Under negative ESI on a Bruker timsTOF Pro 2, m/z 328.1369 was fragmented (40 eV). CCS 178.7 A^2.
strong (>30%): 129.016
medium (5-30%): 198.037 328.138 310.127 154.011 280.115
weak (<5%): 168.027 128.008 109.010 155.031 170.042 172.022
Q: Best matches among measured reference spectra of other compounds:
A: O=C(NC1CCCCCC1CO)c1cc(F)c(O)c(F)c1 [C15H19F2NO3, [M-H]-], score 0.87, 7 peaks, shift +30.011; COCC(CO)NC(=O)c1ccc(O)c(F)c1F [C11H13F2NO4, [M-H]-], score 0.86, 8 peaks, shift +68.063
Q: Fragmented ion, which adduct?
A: [M-H]-
Q: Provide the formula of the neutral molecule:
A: C16H21F2NO4
Q: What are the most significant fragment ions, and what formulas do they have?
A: 310.127 C16H18F2NO3-; 280.115 C15H16F2NO2-; 198.037 C9H6F2NO2-; 154.011 C7H2F2NO-; 129.016 C6H3F2O-
Q: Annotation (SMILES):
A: O=C(NC(CO)C(O)C1CCCCC1)c1ccc(O)c(F)c1F
